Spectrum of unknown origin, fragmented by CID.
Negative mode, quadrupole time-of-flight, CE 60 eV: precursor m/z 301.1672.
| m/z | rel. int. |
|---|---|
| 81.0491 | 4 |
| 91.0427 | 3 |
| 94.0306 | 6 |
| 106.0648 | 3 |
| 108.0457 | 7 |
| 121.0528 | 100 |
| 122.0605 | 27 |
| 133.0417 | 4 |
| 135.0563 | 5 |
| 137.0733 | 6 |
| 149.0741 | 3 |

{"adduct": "[M-H]-", "formula": "C16H22N4O2", "smiles": "Cc1ccc(O)c(CN2CC(CO)C(c3cnn(C)c3)C2)n1"}
